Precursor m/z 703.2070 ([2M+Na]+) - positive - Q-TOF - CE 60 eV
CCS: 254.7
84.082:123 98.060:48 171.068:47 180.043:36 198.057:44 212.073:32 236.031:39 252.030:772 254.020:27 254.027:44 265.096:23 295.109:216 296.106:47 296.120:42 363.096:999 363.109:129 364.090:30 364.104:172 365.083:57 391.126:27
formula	C15H20N2O5S
fragments	252.030 C9H11NNaO4S+; 98.060 C5H8NO+; 84.082 C5H10N+
diagnostic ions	84.082 = tetrahydropyridinium (piperidine type)
smiles	CC(=O)Nc1cc(S(=O)(=O)N2CCCCC2C(=O)O)ccc1C
